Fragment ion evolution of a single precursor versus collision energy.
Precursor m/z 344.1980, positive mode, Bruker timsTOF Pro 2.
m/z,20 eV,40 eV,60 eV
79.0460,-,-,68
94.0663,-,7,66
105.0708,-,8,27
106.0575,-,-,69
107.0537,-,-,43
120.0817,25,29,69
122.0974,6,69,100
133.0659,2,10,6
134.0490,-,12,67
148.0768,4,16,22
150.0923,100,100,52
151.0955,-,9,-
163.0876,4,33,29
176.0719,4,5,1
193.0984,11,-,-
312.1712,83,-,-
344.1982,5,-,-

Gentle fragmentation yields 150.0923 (C9H12NO+) as the main ion, while stronger fragmentation makes 122.0974 (C8H12N+) the main ion.
1. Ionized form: [M+H]+
2. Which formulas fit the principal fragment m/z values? 312.1712 C18H22N3O2+; 193.0984 C10H13N2O2+; 163.0876 C9H11N2O+; 150.0923 C9H12NO+; 148.0768 C9H10NO+; 134.0490 C7H6N2O+; 133.0659 C9H9O+; 122.0974 C8H12N+
3. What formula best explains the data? C19H25N3O3
4. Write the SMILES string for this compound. CCC(NC(=O)N1CCCC1c1ccc(COC)o1)c1ccncc1
